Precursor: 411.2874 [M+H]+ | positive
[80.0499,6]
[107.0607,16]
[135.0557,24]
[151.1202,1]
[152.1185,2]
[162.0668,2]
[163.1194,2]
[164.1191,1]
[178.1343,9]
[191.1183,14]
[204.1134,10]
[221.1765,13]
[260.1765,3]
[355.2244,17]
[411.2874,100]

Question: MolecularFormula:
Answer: C23H34N6O
Question: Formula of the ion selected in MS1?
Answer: C23H35N6O+
Question: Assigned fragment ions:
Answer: 355.2244 C19H27N6O+; 221.1765 C12H21N4+; 191.1183 C11H15N2O+; 135.0557 C7H7N2O+; 107.0607 C6H7N2+
Question: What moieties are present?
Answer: amide, piperazine, pyrazole, pyrimidine
Question: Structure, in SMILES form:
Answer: CCC(C)n1ncc(C(=O)N2CCN(c3cc(C)nc(C(C)C)n3)CC2)c1C1CC1
Question: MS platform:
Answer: Bruker timsTOF Pro 2
Question: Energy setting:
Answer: 20/40/60 eV combined
Question: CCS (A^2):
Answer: 208.4
